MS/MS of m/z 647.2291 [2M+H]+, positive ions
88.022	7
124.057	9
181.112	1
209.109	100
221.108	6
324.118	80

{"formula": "C15H18FN3O2S", "smiles": "CN(C(=O)C1CSCN1)C1CCN(c2ccccc2F)C1=O", "instrument": "Bruker timsTOF Pro 2", "collision_energy": "stepped 20/40/60 eV", "ccs": "234.6"}
